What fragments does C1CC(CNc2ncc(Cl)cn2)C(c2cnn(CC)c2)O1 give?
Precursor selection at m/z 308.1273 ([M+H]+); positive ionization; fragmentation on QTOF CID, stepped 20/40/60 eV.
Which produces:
picco 94.066: 54
picco 115.006: 57
picco 121.077: 71
picco 142.017: 455
picco 149.108: 85
picco 167.119: 1000
picco 179.119: 157
Ion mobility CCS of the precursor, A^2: 169.7
